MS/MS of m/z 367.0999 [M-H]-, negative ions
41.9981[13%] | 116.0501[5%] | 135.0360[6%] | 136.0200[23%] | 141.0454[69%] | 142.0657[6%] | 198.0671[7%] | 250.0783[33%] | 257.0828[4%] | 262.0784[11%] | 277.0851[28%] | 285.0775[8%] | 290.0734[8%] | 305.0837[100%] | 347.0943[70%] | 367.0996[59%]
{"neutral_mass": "368.1085", "candidate_formulas": "C14H22F6S2 (+1.3 ppm), C19H14F2N4O2 (-3.5 ppm), C13H18F6O5 (+3.6 ppm); 67 CHNOPSFCl formulas within 5 ppm", "formula": "C19H14F2N4O2", "fragments": "347.0943 C19H12FN4O2-, 305.0837 C17H10FN4O-, 198.0671 C11H8N3O-, 142.0657 C10H8N-, 141.0454 C9H5N2-, 136.0200 C7H3FNO-, 116.0501 C8H6N-, 41.9981 CNO-", "neutral_losses": "FH (hydrogen fluoride) to 347.0943", "smiles": "Cc1nnc(-c2cc3ccccc3n2CC(=O)Nc2ccc(F)cc2F)o1", "instrument": "Orbitrap ID-X", "collision_energy": "merged NCE 20/30/60"}
